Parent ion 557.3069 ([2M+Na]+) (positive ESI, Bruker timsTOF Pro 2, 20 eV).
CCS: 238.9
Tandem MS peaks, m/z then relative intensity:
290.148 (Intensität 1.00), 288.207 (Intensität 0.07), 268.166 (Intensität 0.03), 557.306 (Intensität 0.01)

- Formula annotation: C13H21N3O3
- Identify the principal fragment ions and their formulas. 290.148 C13H21N3NaO3+
